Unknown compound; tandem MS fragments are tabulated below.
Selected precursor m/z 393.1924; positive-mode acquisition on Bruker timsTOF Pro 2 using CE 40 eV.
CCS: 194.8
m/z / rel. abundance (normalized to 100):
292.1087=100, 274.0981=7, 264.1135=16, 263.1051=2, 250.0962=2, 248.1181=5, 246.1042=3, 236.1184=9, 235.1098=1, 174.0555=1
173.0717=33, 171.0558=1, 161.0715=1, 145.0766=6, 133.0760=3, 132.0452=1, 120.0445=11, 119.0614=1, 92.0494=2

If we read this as [M+H]+, the neutral should be 393.1924 - 1.0073 = 392.1851 Da.
Filtering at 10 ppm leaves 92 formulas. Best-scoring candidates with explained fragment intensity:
C22H24N4O3 +0.7 ppm, 100%
C15H24N10OS -1.0 ppm, 98%
C20H29N2O4P -3.5 ppm, 99%
Rather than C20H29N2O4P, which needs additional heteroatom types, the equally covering C22H24N4O3 is selected (+0.7 ppm, RDBE 13).
Here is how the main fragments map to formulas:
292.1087 C17H14N3O2+, loss of C5H11NO
264.1135 C16H14N3O+, loss of C6H11NO2
236.1184 C15H14N3+, loss of C7H11NO3
173.0717 C10H9N2O+, loss of C12H16N2O2
120.0445 C7H6NO+, loss of C15H19N3O2
Output: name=2-[({9-methyl-4-oxo-4H-pyrido[1,2-a]pyrimidin-2-yl}methyl)amino]-N-[(oxolan-2-yl)methyl]benzamide; formula=C22H24N4O3; smiles=Cc1cccn2c(=O)cc(CNc3ccccc3C(=O)NCC3CCCO3)nc12
